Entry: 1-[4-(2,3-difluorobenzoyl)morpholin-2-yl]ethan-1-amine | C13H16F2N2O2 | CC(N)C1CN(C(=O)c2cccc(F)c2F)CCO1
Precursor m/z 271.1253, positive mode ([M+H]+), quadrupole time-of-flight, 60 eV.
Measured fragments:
high (> 30 %): [113.020, 141.015]
mid (5–30 %): [141.027]
low (≤ 5 %): [63.023, 93.014]
